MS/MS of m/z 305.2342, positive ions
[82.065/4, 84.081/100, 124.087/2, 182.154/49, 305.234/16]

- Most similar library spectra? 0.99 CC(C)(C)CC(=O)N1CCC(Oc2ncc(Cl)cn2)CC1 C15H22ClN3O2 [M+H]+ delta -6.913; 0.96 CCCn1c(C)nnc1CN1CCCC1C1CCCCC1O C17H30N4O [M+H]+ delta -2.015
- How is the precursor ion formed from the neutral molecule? [M+H]+
- Best-fit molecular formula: C17H28N4O
- Which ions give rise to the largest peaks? 182.154 C11H20NO+, 84.081 C5H10N+, 82.065 C5H8N+
- Structure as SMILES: Cc1nnc(CN2CCCC2C2CCCCC2O)n1C1CC1
- Which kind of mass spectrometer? Bruker timsTOF Pro 2
- Collision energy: stepped 20/40/60 eV
- Collision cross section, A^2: 176.0
